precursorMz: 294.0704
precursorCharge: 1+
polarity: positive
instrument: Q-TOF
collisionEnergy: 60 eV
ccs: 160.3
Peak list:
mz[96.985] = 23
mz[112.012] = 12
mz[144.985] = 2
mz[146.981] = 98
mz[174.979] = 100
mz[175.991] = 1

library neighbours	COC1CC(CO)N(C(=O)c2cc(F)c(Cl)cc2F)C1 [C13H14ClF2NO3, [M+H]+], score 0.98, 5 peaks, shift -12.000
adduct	[M+H]+
candidate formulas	C12H14ClF2NO3 (+0.3 ppm), C14H13FNO3P (+4.8 ppm), C18H12ClNO (+8.1 ppm), C9H8FN9S (+8.1 ppm), C10H11ClF3N5 (-8.1 ppm); 44 CHNOPSFCl formulas within 10 ppm
formula	C12H14ClF2NO3
fragments	146.981 C6H2ClF2+; 112.012 C6H2F2+
smiles	CN(CC(CO)CO)C(=O)c1cc(F)c(Cl)cc1F
